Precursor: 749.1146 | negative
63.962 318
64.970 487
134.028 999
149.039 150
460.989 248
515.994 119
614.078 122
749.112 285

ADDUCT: [M-H]-
FORMULA: C33H31Cl2F3N6O3S2
PRECURSOR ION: C33H30Cl2F3N6O3S2-
FRAGMENTS: 149.039 C4H9N2O2S-, 134.028 C4H8NO2S-, 64.970 HO2S-, 63.962 O2S-
GROUPS: amide; sulfonamide; benzene ring; piperidine; pyrrolidine; thiophene; pyrazole
SMILES: O=C(NN1CCCCC1)c1nn(-c2ccc(Cl)cc2Cl)c(-c2ccc(C#Cc3ccc(C(F)(F)F)cc3)s2)c1CNS(=O)(=O)N1CCCC1
NAME: CB1-IN-1
INSTRUMENT: Orbitrap ID-X
COLLISION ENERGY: merged NCE 20/30/60
